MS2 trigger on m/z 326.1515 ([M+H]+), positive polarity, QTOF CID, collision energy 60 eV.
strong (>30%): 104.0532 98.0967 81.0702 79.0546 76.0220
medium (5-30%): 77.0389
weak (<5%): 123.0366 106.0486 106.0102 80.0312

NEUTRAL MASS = 325.1436
FRAGMENTS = 106.0102 C3H2F2NO+, 104.0532 C4H10NS+, 98.0967 C6H12N+, 81.0702 C6H9+, 79.0546 C6H7+, 77.0389 C6H5+, 76.0220 C2H6NS+
FORMULA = C13H22F3N3OS
GROUPS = tertiary amine; urea; thioether; trifluoromethyl
SMILES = O=C(NCC(F)(F)F)NCC1(N2CCSCC2)CCCC1
